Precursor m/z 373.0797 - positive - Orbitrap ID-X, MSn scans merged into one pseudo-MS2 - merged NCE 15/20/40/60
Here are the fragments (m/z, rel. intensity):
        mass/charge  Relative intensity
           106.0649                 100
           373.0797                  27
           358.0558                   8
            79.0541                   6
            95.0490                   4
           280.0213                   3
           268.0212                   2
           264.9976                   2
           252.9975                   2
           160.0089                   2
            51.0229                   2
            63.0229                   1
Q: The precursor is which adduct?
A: [M+H]+
Q: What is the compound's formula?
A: C17H16N4O2S2
Q: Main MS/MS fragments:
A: 358.0558 C16H14N4O2S2+, 106.0649 C7H8N+, 79.0541 C6H7+
Q: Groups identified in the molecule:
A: aniline nitrogen, benzene ring, thiophene
Q: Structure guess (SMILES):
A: Cn1c2cc([S+](C)[O-])sc2c2cnn(Cc3cccc(N)c3)c(=O)c21
